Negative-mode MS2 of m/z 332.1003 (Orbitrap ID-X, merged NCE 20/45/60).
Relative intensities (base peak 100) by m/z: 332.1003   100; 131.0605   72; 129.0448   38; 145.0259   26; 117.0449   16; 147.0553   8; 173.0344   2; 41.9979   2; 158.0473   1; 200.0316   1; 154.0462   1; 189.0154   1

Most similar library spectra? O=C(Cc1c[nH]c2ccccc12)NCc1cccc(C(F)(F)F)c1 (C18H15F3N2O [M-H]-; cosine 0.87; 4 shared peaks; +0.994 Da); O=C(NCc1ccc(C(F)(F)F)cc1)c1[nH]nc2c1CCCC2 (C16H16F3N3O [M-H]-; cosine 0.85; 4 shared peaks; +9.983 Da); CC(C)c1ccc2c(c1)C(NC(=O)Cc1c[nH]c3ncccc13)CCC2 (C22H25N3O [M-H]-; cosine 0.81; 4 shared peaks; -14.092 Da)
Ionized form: [M-H]-
Formulas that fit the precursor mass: C12H23ClF2NO3P (+1.1 ppm), C7H12F5N9O (-2.8 ppm), C17H14F3N3O (-4.0 ppm), C11H22ClF2N3O2S (-4.1 ppm); 35 CHNOPSFCl formulas within 5 ppm
What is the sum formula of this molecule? C17H14F3N3O
Formula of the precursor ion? C17H13F3N3O-
Substructure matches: amide; benzene ring; pyridine; trifluoromethyl
Top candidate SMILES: O=C(Cc1c[nH]c2ncccc12)NCc1ccc(C(F)(F)F)cc1
Which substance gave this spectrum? 2-{1H-PYRROLO[2,3-B]PYRIDIN-3-YL}-N-{[4-(TRIFLUOROMETHYL)PHENYL]METHYL}ACETAMIDE
